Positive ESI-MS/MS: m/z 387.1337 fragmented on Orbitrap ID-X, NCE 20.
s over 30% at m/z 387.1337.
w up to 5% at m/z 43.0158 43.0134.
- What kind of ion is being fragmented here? [M+H]+
- Formulas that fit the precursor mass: C23H18N2O4 (-0.6 ppm), C15H25ClF6S (-1.4 ppm), C16H20F6N2S (+3.3 ppm), C23H21ClF2O (+3.9 ppm), C22H21F2O2P (+4.4 ppm); 75 CHNOPSFCl formulas within 5 ppm
- What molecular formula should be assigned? C23H18N2O4
- Degrees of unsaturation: 16
